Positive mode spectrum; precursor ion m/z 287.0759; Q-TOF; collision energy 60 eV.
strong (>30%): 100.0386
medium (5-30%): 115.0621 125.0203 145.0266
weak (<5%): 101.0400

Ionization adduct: [M+H]+
Theoretical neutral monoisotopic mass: 286.0678
Which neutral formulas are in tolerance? C10H16F2O5S (-0.1 ppm), C7H19N4O2PS2 (-0.3 ppm), C11H9F3N4O2 (+3.0 ppm), C14H8F2N4O (+7.0 ppm), C7H16Cl2N6O2 (-8.9 ppm); 39 CHNOPSFCl formulas within 10 ppm
From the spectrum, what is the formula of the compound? C11H9F3N4O2
Give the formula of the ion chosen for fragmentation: C11H10F3N4O2+
Which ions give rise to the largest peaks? 145.0266 C7H4F3+; 115.0621 C3H7N4O+
2D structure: COc1nc(NC(=O)Cc2cc(F)c(F)cc2F)n[nH]1
